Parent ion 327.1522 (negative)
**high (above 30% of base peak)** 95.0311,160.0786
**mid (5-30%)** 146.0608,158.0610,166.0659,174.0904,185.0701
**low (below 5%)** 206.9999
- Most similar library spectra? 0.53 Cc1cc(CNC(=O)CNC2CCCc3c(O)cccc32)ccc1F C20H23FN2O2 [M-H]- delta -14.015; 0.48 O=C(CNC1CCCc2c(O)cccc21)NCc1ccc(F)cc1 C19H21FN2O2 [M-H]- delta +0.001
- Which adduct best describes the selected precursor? [M-H]-
- Which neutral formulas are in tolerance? C19H21FN2O2 (+2.3 ppm), C14H27F2O4P (-6.2 ppm), C12H26F2N4S2 (+8.5 ppm), C16H22F6 (-9.4 ppm); 43 CHNOPSFCl formulas within 10 ppm
- Identify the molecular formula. C19H21FN2O2
- Assign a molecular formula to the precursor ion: C19H20FN2O2-
- Connectivity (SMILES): COc1ccc2c(c1NCC(=O)NCc1ccc(F)cc1)CCC2
- Instrument: Bruker timsTOF Pro 2
- Collision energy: 40 eV
- CCS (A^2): 183.3
